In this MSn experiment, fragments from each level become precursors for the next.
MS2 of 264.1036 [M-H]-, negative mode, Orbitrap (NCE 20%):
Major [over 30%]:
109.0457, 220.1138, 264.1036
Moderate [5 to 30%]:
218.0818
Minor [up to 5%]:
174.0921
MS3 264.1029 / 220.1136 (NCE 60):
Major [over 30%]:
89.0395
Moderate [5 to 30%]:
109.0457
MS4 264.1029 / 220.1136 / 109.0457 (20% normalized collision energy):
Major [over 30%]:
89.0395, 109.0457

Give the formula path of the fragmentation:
C14H15FNO3-, minus CO2 gives C13H15FNO-, minus C6H9NO gives C7H6F-
Formula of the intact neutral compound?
C14H16FNO3
Structure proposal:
Cc1ccc(C(=O)N2CCC(C)(C(=O)O)C2)c(F)c1
Exam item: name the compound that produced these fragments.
1-(2-fluoro-4-methylbenzoyl)-3-methylpyrrolidine-3-carboxylic acid
